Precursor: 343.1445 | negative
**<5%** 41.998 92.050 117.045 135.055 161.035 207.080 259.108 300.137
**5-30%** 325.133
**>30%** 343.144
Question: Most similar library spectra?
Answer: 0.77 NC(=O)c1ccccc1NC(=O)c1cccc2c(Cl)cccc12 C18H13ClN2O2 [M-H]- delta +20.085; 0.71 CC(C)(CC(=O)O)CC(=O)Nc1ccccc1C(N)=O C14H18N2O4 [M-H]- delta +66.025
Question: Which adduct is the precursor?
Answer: [M-H]-
Question: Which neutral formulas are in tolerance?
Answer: C17H20F4N2O (+1.7 ppm), C22H20N2O2 (-2.0 ppm), C11H22F2N4O6 (+3.0 ppm); 32 CHNOPSFCl formulas within 5 ppm
Question: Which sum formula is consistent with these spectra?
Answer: C22H20N2O2
Question: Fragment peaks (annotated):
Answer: 325.133 C22H17N2O-, 135.055 C7H7N2O-
Question: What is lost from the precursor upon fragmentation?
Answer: H2O (water) to 325.133
Question: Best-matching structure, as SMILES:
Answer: NC(=O)c1ccccc1NC(=O)c1ccccc1CCc1ccccc1
Question: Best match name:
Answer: N-(2-carbamoylphenyl)-2-phenethylbenzamide
Question: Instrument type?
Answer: Orbitrap ID-X
Question: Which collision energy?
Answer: NCE 20%
